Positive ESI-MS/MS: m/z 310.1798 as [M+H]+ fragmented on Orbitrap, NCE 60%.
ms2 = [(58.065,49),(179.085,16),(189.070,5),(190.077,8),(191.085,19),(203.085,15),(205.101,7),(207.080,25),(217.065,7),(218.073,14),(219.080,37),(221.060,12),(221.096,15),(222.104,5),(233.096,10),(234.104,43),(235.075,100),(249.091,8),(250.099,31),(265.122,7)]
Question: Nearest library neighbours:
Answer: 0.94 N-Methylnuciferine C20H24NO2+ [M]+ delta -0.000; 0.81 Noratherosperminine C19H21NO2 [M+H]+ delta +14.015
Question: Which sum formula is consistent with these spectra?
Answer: C20H23NO2
Question: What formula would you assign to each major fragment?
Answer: 250.099 C17H14O2+, 235.075 C16H11O2+, 234.104 C17H14O+, 219.080 C16H11O+, 58.065 C3H8N+
Question: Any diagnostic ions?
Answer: 58.065 = dimethyliminium
Question: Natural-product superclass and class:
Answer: Alkaloids > Tyrosine alkaloids > Aporphine alkaloids
Question: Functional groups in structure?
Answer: methoxy, tertiary amine, benzene ring
Question: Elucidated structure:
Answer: COc1cc(CCN(C)C)c2ccc3ccccc3c2c1OC
Question: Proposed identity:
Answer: Atherosperminine
Question: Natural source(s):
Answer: Annona muricata, Fissistigma glaucescens, Atherosperma moschatum
